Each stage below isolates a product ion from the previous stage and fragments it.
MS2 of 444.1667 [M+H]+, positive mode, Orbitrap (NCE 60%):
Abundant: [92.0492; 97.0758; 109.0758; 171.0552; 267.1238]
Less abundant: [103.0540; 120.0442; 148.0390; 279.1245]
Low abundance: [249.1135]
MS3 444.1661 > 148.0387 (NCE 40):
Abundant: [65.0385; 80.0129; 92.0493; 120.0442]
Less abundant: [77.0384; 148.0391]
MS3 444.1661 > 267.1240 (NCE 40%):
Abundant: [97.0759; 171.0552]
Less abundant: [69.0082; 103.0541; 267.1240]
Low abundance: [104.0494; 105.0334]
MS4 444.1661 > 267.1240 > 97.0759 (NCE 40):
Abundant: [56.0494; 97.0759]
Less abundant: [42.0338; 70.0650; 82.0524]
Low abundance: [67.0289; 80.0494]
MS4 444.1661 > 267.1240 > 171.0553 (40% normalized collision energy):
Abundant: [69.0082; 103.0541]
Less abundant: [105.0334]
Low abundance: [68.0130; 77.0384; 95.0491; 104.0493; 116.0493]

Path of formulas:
C24H22N5O4+ -(C16H16N4O2)-> C8H6NO2+
C24H22N5O4+ -(C9H7NO3)-> C15H15N4O+ -(C10H6N2O)-> C5H9N2+
C24H22N5O4+ -(C9H7NO3)-> C15H15N4O+ -(C5H8N2)-> C10H7N2O+
What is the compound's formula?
C24H21N5O4
Annotated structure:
Cc1cc(C)n(-c2nc(-c3ccccc3)cc(=O)n2CC(=O)Nc2ccc3c(c2)OCO3)n1
